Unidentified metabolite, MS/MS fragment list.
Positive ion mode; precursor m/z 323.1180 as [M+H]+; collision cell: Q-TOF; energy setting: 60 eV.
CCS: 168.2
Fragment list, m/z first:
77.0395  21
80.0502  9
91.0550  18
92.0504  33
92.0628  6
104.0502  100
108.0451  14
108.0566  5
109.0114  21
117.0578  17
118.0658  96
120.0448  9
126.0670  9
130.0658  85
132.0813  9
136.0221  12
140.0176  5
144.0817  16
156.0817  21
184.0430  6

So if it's [M+H]+, the molecule itself is 323.1180 - 1.0073 = 322.1107 Da.
Filtering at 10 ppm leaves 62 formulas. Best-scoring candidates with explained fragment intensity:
C12H12F2N8O +1.6 ppm, 93%
C9H13F3N8O2 -2.0 ppm, 93%
C14H18N4O3S +2.4 ppm, 100%
C12H15FN8S -5.3 ppm, 93%
The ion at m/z 109.0114 discriminates the candidates: C14H18N4O3S gives C6H5S+, while C12H12F2N8O offers no subformula.
C14H18N4O3S was retained as the molecular formula: +2.4 ppm, RDBE 8, best fragment agreement.
Main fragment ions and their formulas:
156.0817 C11H10N+, loss of C3H9N3O3S
130.0658 C9H8N+, loss of C5H11N3O3S
118.0658 C8H8N+, loss of C6H11N3O3S
109.0114 C6H5S+, loss of C8H14N4O3
104.0502 C7H6N+, loss of C7H13N3O3S
92.0504 C6H6N+, loss of C8H13N3O3S
77.0395 C6H5+, loss of C8H14N4O3S; phenyl
Answer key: 4-(2-methanesulfonylphenyl)-2-[(1H-1,2,4-triazol-1-yl)methyl]morpholine (C14H18N4O3S); SMILES c1(S(C)(=O)=O)ccccc1N1CCOC(Cn2cncn2)C1
